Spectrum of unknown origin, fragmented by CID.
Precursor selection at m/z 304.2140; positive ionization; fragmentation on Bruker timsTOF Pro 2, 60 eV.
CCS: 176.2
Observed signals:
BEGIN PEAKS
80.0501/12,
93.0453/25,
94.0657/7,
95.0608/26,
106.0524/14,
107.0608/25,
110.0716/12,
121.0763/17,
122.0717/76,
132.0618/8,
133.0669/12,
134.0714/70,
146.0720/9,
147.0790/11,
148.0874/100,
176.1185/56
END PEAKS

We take [M+H]+, so the intact neutral weighs 304.2140 - 1.0073 = 303.2067 Da.
Within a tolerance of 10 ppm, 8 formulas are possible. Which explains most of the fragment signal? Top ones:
C13H26FN5O2 -1.1 ppm, 17%
C16H25N5O +2.7 ppm, 96%
C14H30N3O2P -2.8 ppm, 15%
C16H33NS2 +4.2 ppm, 0%
C13H29N5OS -8.4 ppm, 16%
Most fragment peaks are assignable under C16H25N5O, so it is kept (+2.7 ppm, RDBE 7).
Given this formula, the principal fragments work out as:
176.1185 C10H14N3+, loss of C6H12N2O
148.0874 C8H10N3+, loss of C8H16N2O
134.0714 C7H8N3+, loss of C9H18N2O
122.0717 C6H8N3+, loss of C10H18N2O
121.0763 C7H9N2+, loss of C9H17N3O
107.0608 C6H7N2+, loss of C10H19N3O
106.0524 C6H6N2+, loss of C10H20N3O
95.0608 C5H7N2+, loss of C11H19N3O
93.0453 C5H5N2+, loss of C11H21N3O
Q: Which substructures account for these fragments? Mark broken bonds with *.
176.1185 *C1CCCN(c2ccc(C)nn2)C1
95.0608 *c1ccc(C)nn1
93.0453 *c1ccc(C)nn1
Formula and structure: C16H25N5O; C1CCN(c2ccc(C)nn2)CC1NCC(=O)NCC1CC1
